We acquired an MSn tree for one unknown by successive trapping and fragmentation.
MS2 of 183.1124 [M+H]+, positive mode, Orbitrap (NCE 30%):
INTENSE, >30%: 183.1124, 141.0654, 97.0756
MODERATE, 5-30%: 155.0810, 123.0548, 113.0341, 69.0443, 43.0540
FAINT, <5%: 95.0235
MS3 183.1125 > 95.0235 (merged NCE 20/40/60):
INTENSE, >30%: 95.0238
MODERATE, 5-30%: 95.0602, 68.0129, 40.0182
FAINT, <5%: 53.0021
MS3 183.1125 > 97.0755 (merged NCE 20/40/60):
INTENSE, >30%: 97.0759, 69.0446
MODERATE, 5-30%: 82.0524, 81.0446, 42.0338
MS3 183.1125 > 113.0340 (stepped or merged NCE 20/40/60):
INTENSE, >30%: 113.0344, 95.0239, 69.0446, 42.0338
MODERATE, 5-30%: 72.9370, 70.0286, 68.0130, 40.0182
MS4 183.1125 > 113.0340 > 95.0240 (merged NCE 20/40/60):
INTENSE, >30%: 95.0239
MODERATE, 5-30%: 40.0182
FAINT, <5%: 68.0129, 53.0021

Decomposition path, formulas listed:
C9H15N2O2+ -(C5H12O)-> C4H3N2O+
C9H15N2O2+ -(C4H6O2)-> C5H9N2+
C9H15N2O2+ -(C5H10)-> C4H5N2O2+ -(H2O)-> C4H3N2O+
FORMULA	C9H14N2O2
SMILES	CCn1cc(C(=O)O)c(C(C)C)n1
